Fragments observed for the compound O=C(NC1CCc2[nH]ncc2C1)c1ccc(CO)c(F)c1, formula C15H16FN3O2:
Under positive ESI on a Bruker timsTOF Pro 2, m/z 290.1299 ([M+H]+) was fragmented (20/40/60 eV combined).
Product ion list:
s, above 30% of base peak | 121.0763 [C7H9N2+] / 153.0350 [C8H6FO2+] / 290.1304 [C15H17FN3O2+]
m, 5-30% | 77.0382 [C6H5+] / 80.0489 [C5H6N+] / 81.0443 [C4H5N2+] / 81.0564 [C5H7N+] / 94.0652 [C6H8N+] / 107.0292 [C7H4F+] / 109.0448 [C7H6F+] / 272.1196 [C15H15FN3O+]
w, below 5% | 97.0446 [C6H6F+] / 104.0494 [C7H6N+] / 106.0524 [C6H6N2+] / 152.0507 [C8H7FNO+] / 170.0619 [C8H9FNO2+]
